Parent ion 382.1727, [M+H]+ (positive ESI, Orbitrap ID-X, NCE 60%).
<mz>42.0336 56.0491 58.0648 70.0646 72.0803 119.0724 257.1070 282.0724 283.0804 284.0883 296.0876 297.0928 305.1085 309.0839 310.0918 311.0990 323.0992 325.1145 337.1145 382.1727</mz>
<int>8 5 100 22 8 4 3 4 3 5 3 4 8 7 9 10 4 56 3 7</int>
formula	C22H21F2N3O
smiles	CN1CCN(c2ccc(-c3ccncc3-c3cc(F)c(O)c(F)c3)cc2)CC1
